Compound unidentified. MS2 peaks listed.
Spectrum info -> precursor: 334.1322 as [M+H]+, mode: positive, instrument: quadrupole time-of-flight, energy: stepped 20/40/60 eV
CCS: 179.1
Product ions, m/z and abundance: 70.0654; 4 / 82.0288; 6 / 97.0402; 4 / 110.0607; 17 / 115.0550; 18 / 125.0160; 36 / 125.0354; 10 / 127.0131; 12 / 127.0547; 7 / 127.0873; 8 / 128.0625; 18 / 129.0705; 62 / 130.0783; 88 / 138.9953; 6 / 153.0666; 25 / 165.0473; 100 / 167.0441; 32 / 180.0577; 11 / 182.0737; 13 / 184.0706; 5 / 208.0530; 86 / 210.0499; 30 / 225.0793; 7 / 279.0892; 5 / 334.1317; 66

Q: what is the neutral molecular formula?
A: C17H20ClN3O2
Q: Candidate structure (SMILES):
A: CCc1cc(CNC(=O)N2CCCC2c2cccc(Cl)c2)on1
